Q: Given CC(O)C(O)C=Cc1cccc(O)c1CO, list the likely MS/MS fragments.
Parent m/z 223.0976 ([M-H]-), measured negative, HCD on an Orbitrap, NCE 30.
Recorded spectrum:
Large: 131.0499	143.0499	149.0605	161.0605	177.0555
Medium: 133.0657	151.0762	179.0703
